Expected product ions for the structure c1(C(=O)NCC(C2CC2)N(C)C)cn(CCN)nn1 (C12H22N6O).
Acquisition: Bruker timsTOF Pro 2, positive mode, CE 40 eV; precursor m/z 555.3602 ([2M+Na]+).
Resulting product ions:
mz <- c(289.1752, 244.1171, 165.1118, 150.0635, 193.1111)
y <- c(100.0, 11.8, 2.5, 2.3, 2.1)
ion <- c("C12H22N6NaO+", "C10H15N5NaO+", NA, NA, NA)
Collision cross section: 258.7
